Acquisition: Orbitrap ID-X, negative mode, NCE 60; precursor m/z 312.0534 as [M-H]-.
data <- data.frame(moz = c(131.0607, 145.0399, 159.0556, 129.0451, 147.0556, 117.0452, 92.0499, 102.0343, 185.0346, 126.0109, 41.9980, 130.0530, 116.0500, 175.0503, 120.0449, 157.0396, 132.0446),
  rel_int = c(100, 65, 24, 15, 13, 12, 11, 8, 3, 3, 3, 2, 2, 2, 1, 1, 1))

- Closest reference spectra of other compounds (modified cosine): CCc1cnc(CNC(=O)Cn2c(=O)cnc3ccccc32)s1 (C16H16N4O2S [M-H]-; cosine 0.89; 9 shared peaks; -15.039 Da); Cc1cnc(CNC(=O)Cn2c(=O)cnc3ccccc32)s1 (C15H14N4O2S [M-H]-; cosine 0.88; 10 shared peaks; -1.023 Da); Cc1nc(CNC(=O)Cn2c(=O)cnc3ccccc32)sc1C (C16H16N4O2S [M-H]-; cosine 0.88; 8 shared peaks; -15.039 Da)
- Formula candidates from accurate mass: C10H12F4N3O2P (+1.1 ppm), C9H9ClFN9O (+1.3 ppm), C11H17F2NO3S2 (-3.6 ppm), C16H12ClN3O2 (-3.6 ppm), C9H11N7O4S (+4.3 ppm); 33 CHNOPSFCl formulas within 5 ppm
- What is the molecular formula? C16H12ClN3O2
- Annotated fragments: 159.0556 C9H7N2O-; 145.0399 C8H5N2O-; 131.0607 C8H7N2-
- Compound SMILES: O=C(Cn1c(=O)cnc2ccccc21)Nc1ccc(Cl)cc1
- Proposed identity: N-(4-chlorophenyl)-2-(2-oxo-1(2H)-quinoxalinyl)acetamide
